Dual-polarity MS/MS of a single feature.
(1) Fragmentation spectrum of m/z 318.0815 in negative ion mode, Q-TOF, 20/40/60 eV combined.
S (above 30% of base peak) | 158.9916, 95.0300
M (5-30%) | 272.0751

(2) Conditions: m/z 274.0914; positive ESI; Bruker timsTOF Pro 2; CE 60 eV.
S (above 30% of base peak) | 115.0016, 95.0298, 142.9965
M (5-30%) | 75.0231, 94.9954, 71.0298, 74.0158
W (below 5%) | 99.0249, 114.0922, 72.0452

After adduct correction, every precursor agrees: 273.0833 from 318.0815 as [M+HCOO]-, 273.0841 from 274.0914 as [M+H]+.
What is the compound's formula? C12H16FNO3S. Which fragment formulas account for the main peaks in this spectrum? from the [M+H]+ precursor, 142.9965 C6H4FOS+; 115.0016 C5H4FS+; 95.0298 C6H4F+; 94.9954 C5H3S+; 75.0231 C6H3+. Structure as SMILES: CCCNC(=O)CCS(=O)(=O)c1ccc(F)cc1.
